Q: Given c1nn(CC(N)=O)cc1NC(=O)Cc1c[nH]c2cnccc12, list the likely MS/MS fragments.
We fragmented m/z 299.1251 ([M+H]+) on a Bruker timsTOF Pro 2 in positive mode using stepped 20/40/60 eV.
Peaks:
1) 299.1256,100
2) 131.0610,96
3) 159.0561,14
4) 254.1040,10
5) 225.0777,6
6) 104.0497,6
7) 96.0557,4
8) 226.0857,3
Ion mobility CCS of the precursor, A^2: 166.9
